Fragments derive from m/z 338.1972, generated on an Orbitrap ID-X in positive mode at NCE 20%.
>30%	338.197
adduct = [M+H]+
formula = C19H23N5O
